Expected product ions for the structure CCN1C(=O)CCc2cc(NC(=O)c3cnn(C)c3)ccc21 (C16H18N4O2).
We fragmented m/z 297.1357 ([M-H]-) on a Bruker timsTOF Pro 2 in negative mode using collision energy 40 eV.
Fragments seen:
160.0640 ... 100 [C9H8N2O-]
81.0466 ... 19 [C4H5N2-]
189.1033 ... 13 [C11H13N2O-]
268.0958 ... 8 [C14H12N4O2-]
267.0869 ... 7 [C14H11N4O2-]
187.0508 ... 6 [C10H7N2O2-]
240.1005 ... 4
239.0960 ... 4
171.0558 ... 2 [C10H7N2O-]
Ion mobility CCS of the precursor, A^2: 180.3
